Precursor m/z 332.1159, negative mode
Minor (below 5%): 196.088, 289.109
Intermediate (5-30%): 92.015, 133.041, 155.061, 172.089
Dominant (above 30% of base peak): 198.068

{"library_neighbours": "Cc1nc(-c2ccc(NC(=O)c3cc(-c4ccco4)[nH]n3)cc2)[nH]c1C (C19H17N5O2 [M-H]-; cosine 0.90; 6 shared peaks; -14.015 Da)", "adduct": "[M-H]-", "formula": "C18H15N5O2", "smiles": "Cc1cnc(-c2cccc(NC(=O)c3cc(-c4ccco4)[nH]n3)c2)[nH]1", "instrument": "Bruker timsTOF Pro 2", "collision_energy": "40 eV", "ccs": "189.7"}
